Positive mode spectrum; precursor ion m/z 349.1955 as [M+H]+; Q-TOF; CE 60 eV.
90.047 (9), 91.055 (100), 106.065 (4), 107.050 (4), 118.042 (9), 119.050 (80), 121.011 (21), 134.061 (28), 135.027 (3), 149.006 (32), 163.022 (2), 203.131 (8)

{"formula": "C19H28N2O2S", "fragments": "203.131 C13H17NO+, 149.006 C8H5OS+, 134.061 C8H8NO+, 121.011 C7H5S+, 119.050 C8H7O+, 118.042 C8H6O+, 91.055 C7H7+, 90.047 C7H6+", "smiles": "CC(C)(C)NC(=O)CSCc1cccc(C(=O)N2CCCCC2)c1"}
